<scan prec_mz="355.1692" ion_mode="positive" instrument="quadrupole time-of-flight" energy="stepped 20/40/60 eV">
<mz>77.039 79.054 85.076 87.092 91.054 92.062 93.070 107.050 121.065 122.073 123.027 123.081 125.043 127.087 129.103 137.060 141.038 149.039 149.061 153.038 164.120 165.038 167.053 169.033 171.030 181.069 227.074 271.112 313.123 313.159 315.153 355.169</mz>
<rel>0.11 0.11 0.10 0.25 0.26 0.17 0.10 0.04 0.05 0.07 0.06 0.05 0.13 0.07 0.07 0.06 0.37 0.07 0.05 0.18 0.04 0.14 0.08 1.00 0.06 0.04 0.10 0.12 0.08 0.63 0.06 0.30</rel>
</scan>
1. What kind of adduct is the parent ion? [M+H]+
2. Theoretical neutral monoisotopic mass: 354.1613
3. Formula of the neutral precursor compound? C17H26N2O4S
4. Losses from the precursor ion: C2H2O (ketene) to 313.159
5. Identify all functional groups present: amide, sulfonamide, benzene ring, piperazine
6. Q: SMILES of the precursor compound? CCCOc1cc(C)c(C)cc1S(=O)(=O)N1CCN(C(C)=O)CC1
